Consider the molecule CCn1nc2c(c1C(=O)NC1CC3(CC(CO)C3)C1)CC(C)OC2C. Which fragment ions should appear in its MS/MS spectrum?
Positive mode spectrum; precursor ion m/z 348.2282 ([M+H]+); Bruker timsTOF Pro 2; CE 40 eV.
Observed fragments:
strong (>30%): 179.0823 [C9H11N2O2+] 348.2296 [C19H30N3O3+]
medium (5-30%): 77.0393 [C6H5+] 79.0550 [C6H7+] 91.0548 [C7H7+] 109.0769 [C6H9N2+] 135.0565 [C7H7N2O+] 135.0926 [C8H11N2+] 137.1080 [C8H13N2+] 163.0877 [C9H11N2O+] 180.1141 [C9H14N3O+] 181.1343 [C10H17N2O+] 196.1087 [C9H14N3O2+] 250.1562 [C13H20N3O2+]
weak (<5%): 81.0709 [C6H9+] 105.0711 [C8H9+] 178.0983 [C9H12N3O+] 197.0921 224.1404 [C11H18N3O2+] 290.1870 [C16H24N3O2+]
Ion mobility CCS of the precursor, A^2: 196.6
